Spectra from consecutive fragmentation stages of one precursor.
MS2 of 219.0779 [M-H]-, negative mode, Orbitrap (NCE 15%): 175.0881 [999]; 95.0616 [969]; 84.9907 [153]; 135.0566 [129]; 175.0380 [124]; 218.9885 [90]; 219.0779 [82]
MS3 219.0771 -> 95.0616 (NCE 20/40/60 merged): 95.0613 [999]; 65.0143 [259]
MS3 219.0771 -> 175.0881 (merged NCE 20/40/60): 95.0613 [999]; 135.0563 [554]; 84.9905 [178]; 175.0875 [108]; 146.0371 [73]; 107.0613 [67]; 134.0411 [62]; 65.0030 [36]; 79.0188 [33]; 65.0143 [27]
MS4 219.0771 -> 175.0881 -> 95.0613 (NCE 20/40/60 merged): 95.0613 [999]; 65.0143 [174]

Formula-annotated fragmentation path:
C11H11N2O3- -(C6H4O3)-> C5H7N2-
C11H11N2O3- -(CO2)-> C10H11N2O- -(C5H4O)-> C5H7N2-
1. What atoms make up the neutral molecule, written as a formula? C11H12N2O3
2. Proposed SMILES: Cc1cc(C)n(Cc2ccc(C(=O)O)o2)n1
